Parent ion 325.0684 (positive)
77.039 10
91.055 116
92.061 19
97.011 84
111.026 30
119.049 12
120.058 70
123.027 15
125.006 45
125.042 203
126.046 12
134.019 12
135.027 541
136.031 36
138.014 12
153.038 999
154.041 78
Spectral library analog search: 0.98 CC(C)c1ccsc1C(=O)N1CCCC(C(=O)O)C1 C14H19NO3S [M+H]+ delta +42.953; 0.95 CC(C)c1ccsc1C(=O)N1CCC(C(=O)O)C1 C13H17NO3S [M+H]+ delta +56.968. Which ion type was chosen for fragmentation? [M+H]+. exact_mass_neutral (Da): 324.0602. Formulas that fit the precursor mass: C14H13F5OS (+1.2 ppm), C14H16N2O3S2 (+2.7 ppm), C7H16F3N4O3PS (-6.7 ppm), C13H15F3O4S (-9.8 ppm); 95 CHNOPSFCl formulas within 10 ppm. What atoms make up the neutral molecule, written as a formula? C14H16N2O3S2. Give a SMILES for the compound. COC(=O)Cc1csc(NC(=O)c2sccc2C(C)C)n1. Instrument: Bruker timsTOF Pro 2. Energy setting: 40 eV. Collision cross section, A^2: 177.2.
